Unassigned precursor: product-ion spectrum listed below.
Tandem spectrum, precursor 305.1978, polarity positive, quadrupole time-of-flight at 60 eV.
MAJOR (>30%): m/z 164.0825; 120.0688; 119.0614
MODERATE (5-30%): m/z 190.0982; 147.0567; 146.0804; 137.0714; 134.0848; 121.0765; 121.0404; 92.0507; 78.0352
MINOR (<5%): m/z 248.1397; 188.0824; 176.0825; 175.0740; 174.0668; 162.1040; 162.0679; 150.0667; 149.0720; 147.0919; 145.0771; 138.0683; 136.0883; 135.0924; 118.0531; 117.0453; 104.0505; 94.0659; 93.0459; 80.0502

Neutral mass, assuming [M+H]+: 305.1978 - 1.0073 = 304.1905 Da.
Within 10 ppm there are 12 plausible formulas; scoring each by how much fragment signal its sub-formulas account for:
C9H24N10S -0.3 ppm, 28%
C16H24N4O2 +2.0 ppm, 96%
C11H25ClN8 +4.8 ppm, 56%
C9H21FN10O +7.0 ppm, 36%
C16H24N4O2 is favoured by the fragmentation data (+2.0 ppm; RDBE 7).
Interpretation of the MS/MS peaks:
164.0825 C8H10N3O+, loss of C8H15NO
147.0567 C8H7N2O+, loss of C8H18N2O
121.0404 C6H5N2O+, loss of C10H20N2O
120.0688 C7H8N2+, loss of C9H17N2O2
119.0614 C7H7N2+, loss of C9H18N2O2
Fragmentation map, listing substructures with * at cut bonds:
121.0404 *NC(=O)c1ccnc(*)c1
Result: 2-(4-methylpiperazin-1-yl)-N-(oxan-3-yl)pyridine-4-carboxamide | C16H24N4O2 | CN1CCN(c2cc(C(=O)NC3CCCOC3)ccn2)CC1
Stereochemical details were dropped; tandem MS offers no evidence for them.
